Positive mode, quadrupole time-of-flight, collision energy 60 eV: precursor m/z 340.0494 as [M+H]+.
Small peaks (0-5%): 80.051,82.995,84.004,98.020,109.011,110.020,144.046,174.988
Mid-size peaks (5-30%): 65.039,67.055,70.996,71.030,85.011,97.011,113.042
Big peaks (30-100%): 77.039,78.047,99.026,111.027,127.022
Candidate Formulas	C12H15F2NO4S2 (+3.1 ppm), C12H10ClF4N3O2 (+7.0 ppm), C15H9F4N3S (-9.5 ppm); 106 CHNOPSFCl formulas within 10 ppm
Formula	C12H15F2NO4S2
Fragments	113.042 C6H9S+; 111.027 C6H7S+; 99.026 C5H7S+; 77.039 C3H6FO+; 71.030 C4H4F+
Groups	carboxylic acid, sulfonamide, piperidine, thiophene
Smiles	Cc1cc(C)c(S(=O)(=O)N2CCC(F)(F)C(C(=O)O)C2)s1
